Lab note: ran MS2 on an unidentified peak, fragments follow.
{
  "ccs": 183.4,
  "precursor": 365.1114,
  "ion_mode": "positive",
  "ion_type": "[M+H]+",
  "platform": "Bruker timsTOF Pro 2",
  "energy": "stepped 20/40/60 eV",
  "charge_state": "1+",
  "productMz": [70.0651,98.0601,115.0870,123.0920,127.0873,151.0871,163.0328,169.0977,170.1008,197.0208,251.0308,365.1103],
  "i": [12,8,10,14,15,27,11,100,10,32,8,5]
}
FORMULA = C16H20N4O2S2
SMILES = Cc1sc2ncnc(SCCC(=O)NC3CCCNC3=O)c2c1C
